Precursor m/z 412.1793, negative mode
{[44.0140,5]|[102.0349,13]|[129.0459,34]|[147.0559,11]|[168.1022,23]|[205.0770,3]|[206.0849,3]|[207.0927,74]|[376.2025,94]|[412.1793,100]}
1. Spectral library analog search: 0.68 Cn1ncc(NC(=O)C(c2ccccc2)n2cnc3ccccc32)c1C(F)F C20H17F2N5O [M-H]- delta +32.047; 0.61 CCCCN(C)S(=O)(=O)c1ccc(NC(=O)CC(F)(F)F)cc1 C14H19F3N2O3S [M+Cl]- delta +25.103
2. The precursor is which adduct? [M+Cl]-
3. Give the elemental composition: C23H27N3O2
4. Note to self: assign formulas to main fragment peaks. 376.2025 C23H26N3O2-; 207.0927 C14H11N2-; 168.1022 C9H14NO2-; 129.0459 C8H5N2-; 102.0349 C7H4N-
5. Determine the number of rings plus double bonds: 12
6. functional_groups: amide, alcohol, benzene ring, imidazole
7. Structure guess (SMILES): c1nc2ccccc2n1C(C(=O)NC1CCCCCC1CO)c1ccccc1
8. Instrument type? Orbitrap ID-X, MSn scans merged into one pseudo-MS2
9. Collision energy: merged NCE 15/20/40/60
